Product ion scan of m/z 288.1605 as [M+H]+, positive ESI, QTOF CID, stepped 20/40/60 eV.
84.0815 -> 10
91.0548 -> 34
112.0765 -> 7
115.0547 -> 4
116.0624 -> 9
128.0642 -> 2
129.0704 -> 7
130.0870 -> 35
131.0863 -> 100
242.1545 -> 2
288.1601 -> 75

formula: C17H21NO3
precursor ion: C17H22NO3+
fragments: 131.0863 C10H11+; 130.0870 C6H12NO2+; 129.0704 C10H9+; 116.0624 C9H8+; 115.0547 C9H7+; 112.0765 C6H10NO+; 91.0548 C7H7+; 84.0815 C5H10N+
diagnostic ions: 91.0548 = benzyl/tropylium
rdbe: 8
groups: carboxylic acid, amide, benzene ring, pyrrolidine
name: 3-methyl-1-(1,2,3,4-tetrahydronaphthalene-1-carbonyl)pyrrolidine-3-carboxylic acid
smiles: CC1(C(=O)O)CCN(C(=O)C2CCCc3ccccc32)C1
